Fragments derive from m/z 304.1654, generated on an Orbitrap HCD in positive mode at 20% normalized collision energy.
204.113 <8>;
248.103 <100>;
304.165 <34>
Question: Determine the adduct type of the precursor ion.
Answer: [M+H]+
Question: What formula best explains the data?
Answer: C16H21N3O3
Question: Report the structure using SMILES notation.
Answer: CC(C)(C)OC(=O)N1CCC2(CC1)C(=O)Nc1ncccc12
